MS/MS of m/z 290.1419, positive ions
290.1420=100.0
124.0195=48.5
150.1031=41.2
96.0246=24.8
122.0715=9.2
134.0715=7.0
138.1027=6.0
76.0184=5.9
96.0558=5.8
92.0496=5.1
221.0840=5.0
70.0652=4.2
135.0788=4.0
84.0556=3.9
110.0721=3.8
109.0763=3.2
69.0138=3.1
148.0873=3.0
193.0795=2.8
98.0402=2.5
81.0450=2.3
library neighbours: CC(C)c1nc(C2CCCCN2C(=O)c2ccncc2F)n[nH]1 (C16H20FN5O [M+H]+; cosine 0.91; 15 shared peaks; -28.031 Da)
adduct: [M+H]+
formula: C14H16FN5O
precursor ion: C14H17FN5O+
groups: amide; pyridine; piperidine; aryl fluoride
smiles: C1CCC(c2n[nH]c(C)n2)N(C(=O)c2ccncc2F)C1
name: 3-fluoro-4-[2-(5-methyl-1H-1,2,4-triazol-3-yl)piperidine-1-carbonyl]pyridine
instrument: Bruker timsTOF Pro 2
collision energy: 20/40/60 eV combined
ccs: 166.3
